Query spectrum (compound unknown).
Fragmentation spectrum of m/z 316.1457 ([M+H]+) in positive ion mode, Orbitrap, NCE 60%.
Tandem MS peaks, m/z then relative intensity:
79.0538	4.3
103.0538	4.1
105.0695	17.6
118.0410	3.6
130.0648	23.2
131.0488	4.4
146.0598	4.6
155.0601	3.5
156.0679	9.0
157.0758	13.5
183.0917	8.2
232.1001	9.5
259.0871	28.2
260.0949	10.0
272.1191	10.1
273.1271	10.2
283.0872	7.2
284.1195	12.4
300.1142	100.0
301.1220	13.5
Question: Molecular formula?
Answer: C20H17N3O
Question: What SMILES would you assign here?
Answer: COc1ccccc1-c1ccnc2c(-c3ccccc3)c(C)nn12
